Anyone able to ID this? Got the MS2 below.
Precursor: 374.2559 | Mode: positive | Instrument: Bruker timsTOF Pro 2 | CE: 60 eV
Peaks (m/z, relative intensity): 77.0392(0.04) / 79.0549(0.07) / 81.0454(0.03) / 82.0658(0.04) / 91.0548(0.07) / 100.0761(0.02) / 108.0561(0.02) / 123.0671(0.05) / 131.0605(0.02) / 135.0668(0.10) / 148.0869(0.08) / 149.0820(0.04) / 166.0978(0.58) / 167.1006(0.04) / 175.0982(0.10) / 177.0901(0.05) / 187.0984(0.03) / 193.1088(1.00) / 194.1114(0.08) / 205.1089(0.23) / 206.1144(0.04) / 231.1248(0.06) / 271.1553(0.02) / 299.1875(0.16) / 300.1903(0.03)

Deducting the [M+H]+ adduct from the precursor gives 374.2559 - 1.0073 = 373.2486 Da.
A 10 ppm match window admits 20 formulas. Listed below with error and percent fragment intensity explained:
C18H36N3O3P -2.2 ppm, 92%
C20H31N5O2 +2.3 ppm, 95%
C18H30F3N5 +8.8 ppm, 91%
C20H31N5O2 is favoured by the fragmentation data (+2.3 ppm; RDBE 8).
Key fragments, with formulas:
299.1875 C17H23N4O+, loss of C3H9NO
205.1089 C10H13N4O+, loss of C10H19NO
193.1088 C9H13N4O+, loss of C11H19NO
175.0982 C9H11N4+, loss of C11H21NO2
166.0978 C8H12N3O+, loss of C12H20N2O
148.0869 C8H10N3+, loss of C12H22N2O2
135.0668 C6H7N4+, loss of C14H25NO2
91.0548 C7H7+, loss of C13H25N5O2
79.0549 C6H7+, loss of C14H25N5O2
Product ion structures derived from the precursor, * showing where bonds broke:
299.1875 *C1CC(*)N(c2cc(NCC3(C4=CCOCC4)CC3)ncn2)C1
166.0978 *c1cc(N2CC(O)CC2*)ncn1
148.0869 *c1cc(NCC2(*)CC2)ncn1
Match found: C20H31N5O2 / CN(C)CC1CC(O)CN1c1cc(NCC2(C3=CCOCC3)CC2)ncn1
